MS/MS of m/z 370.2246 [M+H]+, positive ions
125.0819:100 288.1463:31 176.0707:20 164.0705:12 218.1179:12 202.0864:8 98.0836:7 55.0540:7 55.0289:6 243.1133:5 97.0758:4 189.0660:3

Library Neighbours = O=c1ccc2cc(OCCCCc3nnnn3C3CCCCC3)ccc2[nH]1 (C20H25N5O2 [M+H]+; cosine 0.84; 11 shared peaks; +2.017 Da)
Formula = C20H27N5O2
Class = Quinolines and derivatives / Quinolones and derivatives
Groups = lactam, benzene ring
Smiles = O=C1CCc2cc(OCCCCc3nnnn3C3CCCCC3)ccc2N1
Name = cilostazol
Instrument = Orbitrap ID-X
Collision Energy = 30% (normalized)
